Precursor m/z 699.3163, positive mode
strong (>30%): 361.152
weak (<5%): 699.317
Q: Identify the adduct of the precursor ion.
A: [2M+Na]+
Q: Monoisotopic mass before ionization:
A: 338.1630
Q: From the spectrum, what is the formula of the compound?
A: C20H22N2O3
Q: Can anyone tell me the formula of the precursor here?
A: C40H44N4NaO6+
Q: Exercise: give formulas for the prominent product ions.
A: 361.152 C20H22N2NaO3+
Q: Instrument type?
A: Bruker timsTOF Pro 2
Q: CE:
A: 20 eV
Q: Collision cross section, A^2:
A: 261.6
